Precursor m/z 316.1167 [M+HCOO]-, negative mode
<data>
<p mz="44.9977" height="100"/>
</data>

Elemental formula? C12H13N7O. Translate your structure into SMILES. O(C)c1ccccc1-c1cn(Cc2nnnn2C)nn1. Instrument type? Orbitrap ID-X. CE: NCE 20%.
